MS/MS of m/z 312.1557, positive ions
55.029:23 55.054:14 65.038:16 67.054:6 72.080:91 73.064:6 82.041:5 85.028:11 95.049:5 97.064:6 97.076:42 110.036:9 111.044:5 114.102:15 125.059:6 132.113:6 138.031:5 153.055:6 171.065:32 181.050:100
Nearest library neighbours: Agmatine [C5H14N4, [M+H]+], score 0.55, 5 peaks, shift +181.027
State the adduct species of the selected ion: [M+H]+
Empirical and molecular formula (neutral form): C14H21N3O5
PRECURSOR_FORMULA: C14H22N3O5+
For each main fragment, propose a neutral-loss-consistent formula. 181.050 C9H9O4+; 171.065 C8H11O4+; 114.102 C5H12N3+; 110.036 C6H6O2+; 97.076 C5H9N2+; 85.028 C4H5O2+; 55.054 C4H7+; 55.029 C2H3N2+
Which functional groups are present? ester; phenol; methoxy; guanidine; benzene ring
What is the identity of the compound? Leonurine
Which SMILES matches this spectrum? COc1cc(C(=O)OCCCCN=C(N)N)cc(OC)c1O
Best-documented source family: Lamiaceae
Which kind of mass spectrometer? Orbitrap ID-X
CE: NCE 60
